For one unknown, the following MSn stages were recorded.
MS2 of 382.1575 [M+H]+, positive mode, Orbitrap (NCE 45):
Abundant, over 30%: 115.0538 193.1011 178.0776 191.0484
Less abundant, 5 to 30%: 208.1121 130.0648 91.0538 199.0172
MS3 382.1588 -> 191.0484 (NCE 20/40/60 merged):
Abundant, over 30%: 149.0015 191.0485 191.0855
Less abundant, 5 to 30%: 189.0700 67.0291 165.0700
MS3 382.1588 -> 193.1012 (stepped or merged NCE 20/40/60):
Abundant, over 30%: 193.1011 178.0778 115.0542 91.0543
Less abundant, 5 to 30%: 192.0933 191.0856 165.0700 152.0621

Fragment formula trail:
C21H24N3O2S+ -(C6H11N3O2S)-> C15H13+
{"formula": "C21H23N3O2S", "smiles": "CC(C)n1cnc(S(=O)(=O)N2Cc3ccccc3C(c3ccccc3)C2)c1"}
